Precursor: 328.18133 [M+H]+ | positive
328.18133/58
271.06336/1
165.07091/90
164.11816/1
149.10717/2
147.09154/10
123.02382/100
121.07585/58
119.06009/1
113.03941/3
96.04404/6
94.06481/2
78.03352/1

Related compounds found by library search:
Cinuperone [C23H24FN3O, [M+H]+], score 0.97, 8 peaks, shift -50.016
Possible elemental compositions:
C19H22FN3O (-1.9 ppm), C13H30ClN3O2S (-2.1 ppm), C21H26ClN (-4.0 ppm); 15 CHNOPSFCl formulas within 5 ppm
Anyone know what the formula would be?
C19H22FN3O
Class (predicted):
Carbonyl compounds
Structure, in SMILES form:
C1CN(c2ccccn2)CCN1CCCC(=O)c1ccc(F)cc1
Proposed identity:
Azaperone
Instrument:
Orbitrap ID-X
Energy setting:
merged NCE 20/30/60
